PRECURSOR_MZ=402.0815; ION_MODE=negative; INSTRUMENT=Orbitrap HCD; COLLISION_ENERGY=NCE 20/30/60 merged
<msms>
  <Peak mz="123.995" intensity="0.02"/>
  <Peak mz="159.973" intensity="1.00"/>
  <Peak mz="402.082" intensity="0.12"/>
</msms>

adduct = [M-H]-
neutral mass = 403.0888
formula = C17H23Cl2N3O2S
fragments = 159.973 C6H4Cl2N-
smiles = O=C(NCC1(N2CCOCC2)CCSCC1)Nc1ccc(Cl)c(Cl)c1
